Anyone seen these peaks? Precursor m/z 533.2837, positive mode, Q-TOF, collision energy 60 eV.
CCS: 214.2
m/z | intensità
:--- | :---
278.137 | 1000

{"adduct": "[2M+Na]+", "neutral_mass": "255.1471", "formula": "C13H21NO4", "fragments": "278.137 C13H21NNaO4+"}
